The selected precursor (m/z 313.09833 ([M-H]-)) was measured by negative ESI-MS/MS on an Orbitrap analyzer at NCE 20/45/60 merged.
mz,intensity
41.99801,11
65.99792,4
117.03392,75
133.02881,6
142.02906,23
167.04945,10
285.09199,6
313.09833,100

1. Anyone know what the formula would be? C20H14N2O2
2. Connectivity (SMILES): O=C(NN=Cc1cccc2ccccc12)c1cc2ccccc2o1
